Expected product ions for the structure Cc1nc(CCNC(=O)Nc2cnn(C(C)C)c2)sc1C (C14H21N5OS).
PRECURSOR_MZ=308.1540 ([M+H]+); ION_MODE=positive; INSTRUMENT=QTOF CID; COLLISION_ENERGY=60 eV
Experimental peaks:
strong (>30%): 87.0269 127.0457 [C6H9NS+] 128.0530 [C6H10NS+] 140.0532 [C7H10NS+]
medium (5-30%): 82.0408 [C3H4N3+] 85.0113 110.0352 [C4H4N3O+]
weak (<5%): 84.0561 [C3H6N3+] 112.0217 [C5H6NS+] 126.0373 [C6H8NS+]
